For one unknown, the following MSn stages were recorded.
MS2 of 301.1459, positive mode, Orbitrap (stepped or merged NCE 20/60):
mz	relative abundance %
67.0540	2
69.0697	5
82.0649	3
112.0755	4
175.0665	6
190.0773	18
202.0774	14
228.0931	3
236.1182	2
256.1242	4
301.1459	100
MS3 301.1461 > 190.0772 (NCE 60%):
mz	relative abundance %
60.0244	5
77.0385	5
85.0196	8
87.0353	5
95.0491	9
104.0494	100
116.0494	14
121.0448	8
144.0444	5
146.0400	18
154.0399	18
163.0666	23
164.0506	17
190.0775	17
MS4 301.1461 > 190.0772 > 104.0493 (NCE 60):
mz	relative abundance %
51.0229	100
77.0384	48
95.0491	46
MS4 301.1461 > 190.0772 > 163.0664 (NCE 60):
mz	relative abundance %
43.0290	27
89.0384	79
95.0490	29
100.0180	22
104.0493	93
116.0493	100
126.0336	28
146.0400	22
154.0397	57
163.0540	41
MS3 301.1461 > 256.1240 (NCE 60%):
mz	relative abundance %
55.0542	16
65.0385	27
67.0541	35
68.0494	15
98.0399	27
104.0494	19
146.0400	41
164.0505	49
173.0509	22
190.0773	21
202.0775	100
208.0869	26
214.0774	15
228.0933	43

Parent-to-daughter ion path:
C16H18FN4O+ -(C6H9NO)-> C10H9FN3+ -(CHN)-> C9H8FN2+
C16H18FN4O+ -(CH3NO)-> C15H15FN3+
- Which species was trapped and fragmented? [M+H]+
- Which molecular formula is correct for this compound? C16H17FN4O
- Putative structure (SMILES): O=C(Nc1ncnc(-c2ccccc2)c1F)C1CCNCC1
